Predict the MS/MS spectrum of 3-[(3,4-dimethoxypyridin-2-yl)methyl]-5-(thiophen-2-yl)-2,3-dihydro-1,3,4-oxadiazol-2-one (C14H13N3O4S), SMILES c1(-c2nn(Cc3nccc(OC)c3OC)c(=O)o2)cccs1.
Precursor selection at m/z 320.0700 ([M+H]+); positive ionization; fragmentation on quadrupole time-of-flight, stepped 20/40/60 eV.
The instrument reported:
96.0449 17 C5H6NO+
124.0398 23 C6H6NO2+
125.0475 31 C6H7NO2+
151.0507 31
152.0597 13
167.0820 37
276.0811 100 C13H14N3O2S+
320.0710 39 C14H14N3O4S+
CCS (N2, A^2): 172.2
